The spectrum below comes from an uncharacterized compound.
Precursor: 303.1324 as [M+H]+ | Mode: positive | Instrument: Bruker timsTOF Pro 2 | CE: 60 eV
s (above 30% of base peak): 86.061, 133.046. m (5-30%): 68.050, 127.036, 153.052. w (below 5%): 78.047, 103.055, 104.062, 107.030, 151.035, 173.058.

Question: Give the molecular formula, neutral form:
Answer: C14H17F3N2O2
Question: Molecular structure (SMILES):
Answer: C(C)(NC(=O)C1CC(O)CN1)c1cccc(C(F)(F)F)c1
Question: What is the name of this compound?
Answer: 4-hydroxy-N-{1-[3-(trifluoromethyl)phenyl]ethyl}pyrrolidine-2-carboxamide
